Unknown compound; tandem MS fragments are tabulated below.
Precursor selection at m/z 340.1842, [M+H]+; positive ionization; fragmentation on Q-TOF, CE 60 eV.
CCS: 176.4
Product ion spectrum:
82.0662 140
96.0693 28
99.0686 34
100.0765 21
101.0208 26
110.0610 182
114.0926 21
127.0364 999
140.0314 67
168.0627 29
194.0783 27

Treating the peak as [M+H]+ leaves a neutral of 340.1842 - 1.0073 = 339.1769 Da.
Accurate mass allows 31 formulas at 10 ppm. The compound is C17H23F2N3O2 (+3.2 ppm, 7 rings plus double bonds).
Consistent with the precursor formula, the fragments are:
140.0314 C7H4F2N+, loss of C10H20N2O2
127.0364 C7H5F2+, loss of C10H19N3O2
99.0686 C5H9NO+, loss of C12H15F2N2O
82.0662 C5H8N+, loss of C12H16F2N2O2
Possible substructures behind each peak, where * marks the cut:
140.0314 *NCc1cc(F)ccc1F
127.0364 *Cc1cc(F)ccc1F
99.0686 *CN1CCOCC1
The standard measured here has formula C17H23F2N3O2 and structure O=C1CC(NCc2cc(F)ccc2F)CN1CCN1CCOCC1.
